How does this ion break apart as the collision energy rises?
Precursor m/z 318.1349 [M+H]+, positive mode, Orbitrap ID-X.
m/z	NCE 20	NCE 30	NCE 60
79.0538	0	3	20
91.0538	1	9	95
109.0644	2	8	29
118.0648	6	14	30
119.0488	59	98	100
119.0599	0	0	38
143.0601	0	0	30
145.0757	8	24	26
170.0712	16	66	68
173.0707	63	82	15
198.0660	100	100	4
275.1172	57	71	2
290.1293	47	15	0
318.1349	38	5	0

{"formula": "C18H15N5O", "name": "1-(4-methylphenyl)-5-[5-(4-methylphenyl)-4-isoxazolyl]-1H-tetraazole", "smiles": "Cc1ccc(-c2oncc2-c2nnnn2-c2ccc(C)cc2)cc1"}
